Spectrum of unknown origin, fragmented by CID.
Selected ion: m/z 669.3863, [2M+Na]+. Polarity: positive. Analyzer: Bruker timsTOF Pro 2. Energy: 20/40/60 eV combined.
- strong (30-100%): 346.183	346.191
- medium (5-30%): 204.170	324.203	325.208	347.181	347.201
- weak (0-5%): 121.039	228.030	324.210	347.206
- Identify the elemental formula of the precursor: C40H50N6NaO2+
- Annotate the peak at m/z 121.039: C6H5N2O+
- What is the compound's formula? C20H25N3O
- How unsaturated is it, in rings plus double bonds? 10
- Detected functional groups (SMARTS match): urea, benzene ring, pyridine, piperidine
- Structure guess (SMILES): Cc1ccc(CCC2CCN(C(=O)Nc3cccnc3)CC2)cc1
- Identify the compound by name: 4-[2-(4-methylphenyl)ethyl]-N-(pyridin-3-yl)piperidine-1-carboxamide
